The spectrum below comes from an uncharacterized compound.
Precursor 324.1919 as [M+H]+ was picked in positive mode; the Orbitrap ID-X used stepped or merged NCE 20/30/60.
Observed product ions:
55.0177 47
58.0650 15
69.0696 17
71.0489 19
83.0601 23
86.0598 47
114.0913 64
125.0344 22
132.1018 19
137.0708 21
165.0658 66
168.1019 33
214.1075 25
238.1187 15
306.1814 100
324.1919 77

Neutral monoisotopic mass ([M+H]+): 324.1919 - 1.0073 = 323.1846 Da
Within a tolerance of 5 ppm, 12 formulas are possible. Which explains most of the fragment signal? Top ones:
C16H25N3O4 +0.4 ppm, 100%
C14H27F2N3OS +1.0 ppm, 70%
C9H25N9O2S -1.8 ppm, 80%
C13H26FN3O5 -3.2 ppm, 66%
Record: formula C16H25N3O4; mass accuracy +0.4 ppm; RDBE 6; chosen by fragment support.
Fragment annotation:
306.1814 C16H24N3O3+, loss of water (H2O)
168.1019 C9H14NO2+, loss of C7H12N2O2
165.0658 C8H9N2O2+, loss of C8H17NO2
114.0913 C6H12NO+, loss of C10H14N2O3
86.0598 C4H8NO+, loss of C12H18N2O3
83.0601 C4H7N2+, loss of C12H19NO4
55.0177 C3H3O+, loss of C13H23N3O3
Compound: O=C(CCc1nc(C2CCCC2)no1)N1CCOCC1CCO; Formula: C16H25N3O4
